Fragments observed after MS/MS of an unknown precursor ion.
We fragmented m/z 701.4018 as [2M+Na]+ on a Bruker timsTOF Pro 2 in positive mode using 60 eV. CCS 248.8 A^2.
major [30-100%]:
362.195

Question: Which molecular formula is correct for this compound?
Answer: C19H25N5O
Question: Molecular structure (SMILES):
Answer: CC(C)c1nnc(CN2CCCC(c3nc4ccccc4o3)C2)n1C
